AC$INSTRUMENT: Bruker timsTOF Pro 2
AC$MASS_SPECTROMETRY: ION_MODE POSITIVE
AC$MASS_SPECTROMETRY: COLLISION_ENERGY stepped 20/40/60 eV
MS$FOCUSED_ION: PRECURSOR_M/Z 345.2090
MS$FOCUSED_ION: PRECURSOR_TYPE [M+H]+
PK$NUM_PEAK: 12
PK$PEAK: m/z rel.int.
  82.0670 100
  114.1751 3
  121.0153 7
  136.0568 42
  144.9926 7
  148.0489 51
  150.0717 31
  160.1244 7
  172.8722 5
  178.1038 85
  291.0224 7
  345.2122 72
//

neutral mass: 344.2012
fragments: 178.1038 C11H13FN+, 150.0717 C9H9FN+, 136.0568 C8H7FN+, 82.0670 C5H8N+
formula: C19H25FN4O
rdbe: 9
smiles: Cc1nn(C)c(C)c1CC(=O)NC1CCCN(c2cccc(F)c2)C1
